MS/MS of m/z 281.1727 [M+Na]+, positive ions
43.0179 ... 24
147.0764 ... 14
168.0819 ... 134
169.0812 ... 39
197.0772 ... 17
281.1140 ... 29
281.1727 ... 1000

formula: C14H26O4
groups: ester, ketone, alcohol, methoxy
smiles: O(C)C(=O)CCC(=O)CCCCCC(C)C(C)O
instrument: Orbitrap ID-X, MSn scans merged into one pseudo-MS2
collision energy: stepped or merged NCE 20/30/40/60
